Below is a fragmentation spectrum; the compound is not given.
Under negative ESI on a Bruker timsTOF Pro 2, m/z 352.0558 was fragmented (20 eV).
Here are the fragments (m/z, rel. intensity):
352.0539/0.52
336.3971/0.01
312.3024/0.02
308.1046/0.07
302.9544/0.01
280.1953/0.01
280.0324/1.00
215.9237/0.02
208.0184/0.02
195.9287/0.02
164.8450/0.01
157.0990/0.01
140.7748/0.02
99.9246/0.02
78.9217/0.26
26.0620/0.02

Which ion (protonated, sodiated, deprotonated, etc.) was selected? [M-H]-. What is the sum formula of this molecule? C16H20BrNO3. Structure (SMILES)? CC1(C)CC1C(=O)N(CCC(=O)O)Cc1cccc(Br)c1.
